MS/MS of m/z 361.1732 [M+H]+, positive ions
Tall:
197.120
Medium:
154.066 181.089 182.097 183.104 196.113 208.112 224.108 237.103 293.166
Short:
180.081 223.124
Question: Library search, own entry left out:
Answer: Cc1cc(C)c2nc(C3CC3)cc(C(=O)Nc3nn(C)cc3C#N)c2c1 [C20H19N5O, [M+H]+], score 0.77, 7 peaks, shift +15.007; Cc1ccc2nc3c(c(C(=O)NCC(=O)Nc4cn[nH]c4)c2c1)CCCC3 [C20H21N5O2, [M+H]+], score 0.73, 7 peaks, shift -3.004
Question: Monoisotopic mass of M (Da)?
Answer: 360.1649
Question: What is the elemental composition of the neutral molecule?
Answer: C20H22F2N2O2
Question: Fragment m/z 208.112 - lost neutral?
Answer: C5H9F2NO2
Question: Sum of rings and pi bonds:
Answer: 10
Question: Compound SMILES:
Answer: Cc1cc(C)c2c(C(=O)N3CCC(OC(F)F)C3)cc(C3CC3)nc2c1
Question: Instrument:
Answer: Bruker timsTOF Pro 2
Question: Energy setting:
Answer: 60 eV
Question: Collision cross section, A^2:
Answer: 187.7
